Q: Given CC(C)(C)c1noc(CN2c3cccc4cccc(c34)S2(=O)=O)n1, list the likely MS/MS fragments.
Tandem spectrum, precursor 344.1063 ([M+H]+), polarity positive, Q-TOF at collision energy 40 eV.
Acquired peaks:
<peak mz="125.0715" i="3"/> (C6H9N2O+)
<peak mz="127.0547" i="45"/> (C10H7+)
<peak mz="140.0949" i="2"/> (C7H12N2O+)
<peak mz="154.0659" i="71"/> (C11H8N+)
<peak mz="170.0602" i="4"/>
<peak mz="172.0220" i="8"/> (C10H6NS+)
<peak mz="173.0299" i="23"/> (C10H7NS+)
<peak mz="190.0324" i="2"/> (C10H8NOS+)
<peak mz="201.0248" i="4"/> (C11H7NOS+)
<peak mz="218.0277" i="100"/> (C11H8NO2S+)
<peak mz="220.0252" i="8"/>
